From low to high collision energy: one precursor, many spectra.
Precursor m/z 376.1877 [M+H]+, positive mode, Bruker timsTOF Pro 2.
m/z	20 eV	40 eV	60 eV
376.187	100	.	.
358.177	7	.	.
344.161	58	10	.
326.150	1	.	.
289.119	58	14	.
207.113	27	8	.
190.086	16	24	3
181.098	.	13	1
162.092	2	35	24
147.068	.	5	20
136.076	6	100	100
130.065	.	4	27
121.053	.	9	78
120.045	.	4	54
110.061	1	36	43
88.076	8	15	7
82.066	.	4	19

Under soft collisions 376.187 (C19H26N3O5+) leads; under hard collisions 136.076 (C8H10NO+) leads.
Top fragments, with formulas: 344.161 C18H22N3O4+, 289.119 C15H17N2O4+, 207.113 C11H15N2O2+, 190.086 C11H12NO2+, 181.098 C9H13N2O2+, 162.092 C10H12NO+, 147.068 C9H9NO+, 136.076 C8H10NO+
Which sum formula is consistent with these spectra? C19H25N3O5
Give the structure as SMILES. COCCN1CC(C(=O)NC2CCN(c3ccccc3OC)C2=O)CC1=O
